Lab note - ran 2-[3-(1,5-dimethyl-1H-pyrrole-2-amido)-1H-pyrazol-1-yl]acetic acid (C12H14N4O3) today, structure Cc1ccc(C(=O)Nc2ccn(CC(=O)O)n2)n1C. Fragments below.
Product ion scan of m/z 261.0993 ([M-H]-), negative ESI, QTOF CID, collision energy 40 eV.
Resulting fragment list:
# Ion m/z, I(rel)
94.066, 13
122.037, 17
137.072, 100
